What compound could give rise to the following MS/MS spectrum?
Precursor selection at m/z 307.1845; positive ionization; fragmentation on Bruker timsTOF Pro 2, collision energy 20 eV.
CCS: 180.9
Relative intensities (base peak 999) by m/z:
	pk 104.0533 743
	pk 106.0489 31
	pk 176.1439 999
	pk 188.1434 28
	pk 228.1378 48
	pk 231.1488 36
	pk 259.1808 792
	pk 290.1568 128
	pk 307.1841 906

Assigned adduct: [M+H]+. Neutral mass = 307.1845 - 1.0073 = 306.1772 Da.
Tolerance 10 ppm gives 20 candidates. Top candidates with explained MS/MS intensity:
C17H26N2OS +2.1 ppm, 99%
C10H23FN8S +7.1 ppm, 99%
C17H23FN2O2 +9.4 ppm, 72%
Fragment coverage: C17H26N2OS equals C10H23FN8S. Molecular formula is C17H26N2OS (+2.1 ppm, RDBE 6).
Can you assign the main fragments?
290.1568 C17H24NOS+, loss of ammonia (H3N)
259.1808 C16H23N2O+, loss of methanethiol (CH4S)
228.1378 C15H18NO+, loss of C2H9NS
176.1439 C12H18N+, loss of C5H9NOS
104.0533 C4H10NS+, loss of C13H17NO
Answer: C17H26N2OS, CSCCC(N)C(=O)N1CC(c2ccccc2)C(C)(C)C1
